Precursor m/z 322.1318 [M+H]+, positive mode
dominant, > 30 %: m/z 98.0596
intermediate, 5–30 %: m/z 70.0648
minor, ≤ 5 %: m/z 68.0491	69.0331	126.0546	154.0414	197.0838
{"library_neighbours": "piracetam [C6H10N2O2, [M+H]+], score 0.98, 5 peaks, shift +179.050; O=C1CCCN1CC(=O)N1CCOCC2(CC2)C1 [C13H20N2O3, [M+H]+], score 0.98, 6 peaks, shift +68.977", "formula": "C16H20ClN3O2", "smiles": "N1(C(=O)CN2CCCC2=O)CCN(c2cccc(Cl)c2)CC1", "instrument": "Orbitrap ID-X", "collision_energy": "NCE 60"}
